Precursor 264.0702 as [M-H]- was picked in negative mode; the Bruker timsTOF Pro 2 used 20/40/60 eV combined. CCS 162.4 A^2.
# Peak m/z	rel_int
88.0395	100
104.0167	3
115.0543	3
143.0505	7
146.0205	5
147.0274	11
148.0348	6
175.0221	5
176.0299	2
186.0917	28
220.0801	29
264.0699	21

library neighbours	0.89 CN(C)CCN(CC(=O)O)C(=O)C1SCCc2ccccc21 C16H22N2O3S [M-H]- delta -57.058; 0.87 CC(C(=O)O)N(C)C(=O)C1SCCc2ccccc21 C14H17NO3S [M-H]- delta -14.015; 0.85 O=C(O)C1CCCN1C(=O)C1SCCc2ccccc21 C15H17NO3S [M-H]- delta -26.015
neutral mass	265.0773
candidate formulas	C13H15NO3S (+0.8 ppm), C8H16ClN5OS (+4.0 ppm), C8H15F4NO2S (+5.7 ppm); 21 CHNOPSFCl formulas within 10 ppm
formula	C13H15NO3S
fragments	220.0801 C12H14NOS-, 186.0917 C12H12NO-, 88.0395 C3H6NO2-
neutral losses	CO2 (carbon dioxide) to 220.0801
smiles	O=C(O)CN(C)C(=O)C1SCCc2ccccc21
name	2-[1-(3,4-dihydro-1H-2-benzothiopyran-1-yl)-N-methylformamido]acetic acid
